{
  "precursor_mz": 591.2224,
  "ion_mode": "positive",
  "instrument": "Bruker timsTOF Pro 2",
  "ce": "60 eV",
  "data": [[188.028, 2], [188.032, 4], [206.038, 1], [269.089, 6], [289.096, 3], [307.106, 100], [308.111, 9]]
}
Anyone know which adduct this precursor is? [2M+Na]+. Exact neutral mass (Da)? 284.1172. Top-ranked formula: C13H17FN2O4. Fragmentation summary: 307.106 C13H17FN2NaO4+; 188.032 C8H7NNaO3+. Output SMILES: Cc1cc(O)cc(=O)n1CC(=O)N1CC(F)CC1CO.
